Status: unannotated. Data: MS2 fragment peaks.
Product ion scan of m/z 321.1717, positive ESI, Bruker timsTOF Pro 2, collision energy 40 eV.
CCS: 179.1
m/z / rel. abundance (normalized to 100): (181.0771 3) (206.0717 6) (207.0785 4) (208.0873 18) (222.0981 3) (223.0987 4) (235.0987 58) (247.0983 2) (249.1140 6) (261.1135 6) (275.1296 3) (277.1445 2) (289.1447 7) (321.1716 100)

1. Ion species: [M+H]+
2. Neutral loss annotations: CH4O (methanol) to 289.1447
3. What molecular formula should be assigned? C19H20N4O
4. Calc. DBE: 12
5. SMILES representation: COCC1CCN(c2nc(-c3cccnc3)nc3ccccc23)C1
